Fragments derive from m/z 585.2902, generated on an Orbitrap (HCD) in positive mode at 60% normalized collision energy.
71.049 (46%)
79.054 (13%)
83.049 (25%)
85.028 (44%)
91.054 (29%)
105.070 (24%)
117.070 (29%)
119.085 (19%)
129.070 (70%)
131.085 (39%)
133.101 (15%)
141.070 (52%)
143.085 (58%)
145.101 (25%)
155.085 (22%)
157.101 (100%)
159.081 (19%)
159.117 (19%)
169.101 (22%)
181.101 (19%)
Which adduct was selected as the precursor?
[M+H]+
State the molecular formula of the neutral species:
C29H44O12
Q: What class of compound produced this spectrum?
Lipids and lipid-like molecules > Steroids and steroid derivatives > Steroid lactones
Natural-product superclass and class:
Terpenoids / Steroids
Give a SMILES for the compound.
OC1CC(OC2OC(C)C(O)C(O)C2O)CC2(O)CCC3C(C(O)CC4(C)C(C5=CC(=O)OC5)CCC34O)C12CO
Common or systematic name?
ouabain
Known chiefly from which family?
Apocynaceae
